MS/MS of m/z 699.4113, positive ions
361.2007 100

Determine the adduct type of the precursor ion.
[2M+Na]+
Which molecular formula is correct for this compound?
C20H26N4O
What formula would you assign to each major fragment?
361.2007 C20H26N4NaO+
What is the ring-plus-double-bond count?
10
Instrument:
Bruker timsTOF Pro 2
Collision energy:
20 eV
CCS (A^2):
244.8
